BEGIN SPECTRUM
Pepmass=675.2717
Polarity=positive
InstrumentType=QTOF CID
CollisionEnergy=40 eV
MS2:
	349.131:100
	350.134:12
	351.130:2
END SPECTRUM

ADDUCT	[2M+Na]+
FORMULA	C14H22N4O3S
